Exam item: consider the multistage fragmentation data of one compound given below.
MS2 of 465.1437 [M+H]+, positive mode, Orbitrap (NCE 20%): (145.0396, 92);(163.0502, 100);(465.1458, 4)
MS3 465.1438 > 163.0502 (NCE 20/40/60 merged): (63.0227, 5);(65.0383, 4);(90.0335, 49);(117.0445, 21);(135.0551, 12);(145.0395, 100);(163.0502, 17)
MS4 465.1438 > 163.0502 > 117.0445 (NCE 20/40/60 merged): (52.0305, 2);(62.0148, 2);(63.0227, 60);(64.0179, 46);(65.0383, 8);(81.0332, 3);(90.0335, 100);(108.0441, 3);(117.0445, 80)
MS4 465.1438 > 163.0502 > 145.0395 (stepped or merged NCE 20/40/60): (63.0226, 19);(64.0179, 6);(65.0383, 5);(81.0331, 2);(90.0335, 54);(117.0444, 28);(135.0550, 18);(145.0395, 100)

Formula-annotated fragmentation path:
C23H22ClN6O3+ -(C15H15ClN4O)-> C8H7N2O2+ -(CH2O2)-> C7H5N2+
C23H22ClN6O3+ -(C15H15ClN4O)-> C8H7N2O2+ -(H2O)-> C8H5N2O+
Formula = C23H21ClN6O3
Smiles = COCCOc1nc(-c2ccc(Cl)nc2)nc2c1CN(C(=O)c1ncn3ccccc13)CC2
Name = THPP-1
